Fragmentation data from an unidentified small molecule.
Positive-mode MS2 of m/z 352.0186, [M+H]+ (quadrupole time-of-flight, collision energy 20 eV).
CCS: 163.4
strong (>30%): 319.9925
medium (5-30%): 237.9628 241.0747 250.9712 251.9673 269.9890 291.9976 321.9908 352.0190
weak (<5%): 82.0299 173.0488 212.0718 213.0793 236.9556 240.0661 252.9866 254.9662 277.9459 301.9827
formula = C15H14BrNO4
smiles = C=CCc1c(C(=O)OC)ccc(Br)c1OCc1ccon1
name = methyl 4-bromo-3-[(1,2-oxazol-3-yl)methoxy]-2-(prop-2-en-1-yl)benzoate
